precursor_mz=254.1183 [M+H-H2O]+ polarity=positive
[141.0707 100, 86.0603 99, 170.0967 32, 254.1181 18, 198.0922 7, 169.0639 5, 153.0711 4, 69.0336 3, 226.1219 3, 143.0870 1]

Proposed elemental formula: C16H17NO3
Which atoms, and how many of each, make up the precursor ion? C16H16NO2+
Which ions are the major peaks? 226.1219 C15H16NO+, 198.0922 C13H12NO+, 170.0967 C12H12N+, 169.0639 C12H9O+, 153.0711 C12H9+, 141.0707 C11H9+, 86.0603 C4H8NO+, 69.0336 C4H5O+
Compound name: 2-methyl-3-[2-(naphthalen-1-yl)acetamido]propanoic acid
Which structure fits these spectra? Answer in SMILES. CC(CNC(=O)Cc1cccc2ccccc12)C(=O)O
MS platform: Bruker timsTOF Pro 2
Energy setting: 20 eV
Collision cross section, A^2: 157.6
